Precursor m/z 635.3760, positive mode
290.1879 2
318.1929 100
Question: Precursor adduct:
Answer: [2M+H]+
Question: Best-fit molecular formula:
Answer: C16H23N5O2
Question: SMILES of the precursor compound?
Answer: CC(C)(C)CCC(CO)NC(=O)c1cncc(-n2ccnn2)c1
Question: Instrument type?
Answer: Bruker timsTOF Pro 2
Question: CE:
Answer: 20 eV
Question: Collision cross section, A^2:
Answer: 252.5
